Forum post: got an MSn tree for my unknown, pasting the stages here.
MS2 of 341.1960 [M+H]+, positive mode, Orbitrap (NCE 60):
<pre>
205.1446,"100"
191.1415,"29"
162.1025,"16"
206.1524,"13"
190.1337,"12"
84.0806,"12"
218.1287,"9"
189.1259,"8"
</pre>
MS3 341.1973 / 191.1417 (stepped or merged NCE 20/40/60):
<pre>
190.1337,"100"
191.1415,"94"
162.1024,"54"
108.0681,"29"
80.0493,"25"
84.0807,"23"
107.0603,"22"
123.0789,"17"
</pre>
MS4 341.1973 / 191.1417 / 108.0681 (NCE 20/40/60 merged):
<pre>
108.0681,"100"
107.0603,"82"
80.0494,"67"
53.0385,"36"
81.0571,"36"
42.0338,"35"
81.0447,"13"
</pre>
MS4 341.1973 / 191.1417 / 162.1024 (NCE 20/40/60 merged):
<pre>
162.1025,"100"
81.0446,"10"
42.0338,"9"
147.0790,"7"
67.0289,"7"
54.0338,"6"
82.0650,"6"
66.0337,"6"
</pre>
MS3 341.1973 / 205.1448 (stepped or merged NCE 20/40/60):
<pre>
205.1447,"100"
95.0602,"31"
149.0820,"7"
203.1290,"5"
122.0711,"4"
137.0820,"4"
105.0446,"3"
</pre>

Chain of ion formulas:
C19H25N4O2+, minus C8H8NO2 gives C11H17N3+, minus C5H9N gives C6H8N2+
C19H25N4O2+, minus C8H8NO2 gives C11H17N3+, minus C2H5 gives C9H12N3+
C19H25N4O2+, minus C8H8O2 gives C11H17N4+
FORMULA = C19H24N4O2
SMILES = Cc1cc(CNC(=O)COc2ccccc2)nc(N2CCCCC2)n1
